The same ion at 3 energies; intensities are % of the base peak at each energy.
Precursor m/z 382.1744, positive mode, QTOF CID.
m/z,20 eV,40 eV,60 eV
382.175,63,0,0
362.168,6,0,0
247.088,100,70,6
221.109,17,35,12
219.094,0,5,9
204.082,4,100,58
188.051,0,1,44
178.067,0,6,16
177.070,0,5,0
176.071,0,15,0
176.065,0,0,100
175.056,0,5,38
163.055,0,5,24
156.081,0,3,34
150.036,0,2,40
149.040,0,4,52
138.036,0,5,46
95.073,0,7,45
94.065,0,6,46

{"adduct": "[M+H]+", "fragments": "247.088 C13H12FN2O2+; 204.082 C12H11FNO+; 163.055 C10H8FO+; 156.081 C11H10N+; 95.073 C6H9N+; 94.065 C6H8N+", "formula": "C19H22F3N3O2", "smiles": "c12cc(F)ccc1c(C1CCN(C(=O)NCC3CCCC3(F)F)CC1)no2"}
